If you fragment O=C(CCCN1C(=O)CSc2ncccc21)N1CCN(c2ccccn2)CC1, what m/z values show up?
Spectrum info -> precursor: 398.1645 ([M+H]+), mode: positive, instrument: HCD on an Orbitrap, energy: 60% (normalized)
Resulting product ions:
# SHORT, <5%
131.0603 [C8H7N2+], 132.0682 [C8H8N2+], 163.0329 [C8H7N2S+], 164.0404 [C8H8N2S+], 232.1448 [C13H18N3O+], 235.0540
# MEDIUM, 5-30%
148.0870 [C8H10N3+], 164.1184 [C9H14N3+], 165.0482 [C8H9N2S+], 193.0431 [C9H9N2OS+]
# TALL, >30%
121.0760 [C7H9N2+], 147.0917 [C9H11N2+], 179.0639 [C9H11N2S+], 207.0589 [C10H11N2OS+]
